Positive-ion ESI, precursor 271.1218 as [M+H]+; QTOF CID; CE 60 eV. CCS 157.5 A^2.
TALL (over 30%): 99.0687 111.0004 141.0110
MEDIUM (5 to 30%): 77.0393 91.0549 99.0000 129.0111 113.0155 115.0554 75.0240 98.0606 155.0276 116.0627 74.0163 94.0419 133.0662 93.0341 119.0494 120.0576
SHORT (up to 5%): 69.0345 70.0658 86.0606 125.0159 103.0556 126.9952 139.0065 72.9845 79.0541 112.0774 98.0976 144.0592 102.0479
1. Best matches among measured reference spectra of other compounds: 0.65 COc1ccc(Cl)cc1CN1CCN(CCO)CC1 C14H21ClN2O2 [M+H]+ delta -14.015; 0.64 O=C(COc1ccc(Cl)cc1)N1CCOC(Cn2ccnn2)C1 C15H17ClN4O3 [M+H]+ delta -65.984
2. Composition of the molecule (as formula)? C13H19ClN2O2
3. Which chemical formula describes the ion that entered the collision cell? C13H20ClN2O2+
4. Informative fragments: 77.0393 = phenyl
5. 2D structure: NCCCNC(=O)CCCOc1ccccc1Cl
